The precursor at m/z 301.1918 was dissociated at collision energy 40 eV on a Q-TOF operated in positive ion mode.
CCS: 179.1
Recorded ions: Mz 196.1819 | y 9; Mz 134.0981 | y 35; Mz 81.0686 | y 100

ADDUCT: [M+H-CH3OH]+
FORMULA: C19H28N2O3
FRAGMENTS: 134.0981 C9H12N+; 81.0686 C6H9+
SMILES: COC(C)(CNC(=O)N1CCOCC2(CCC2)C1)c1ccccc1
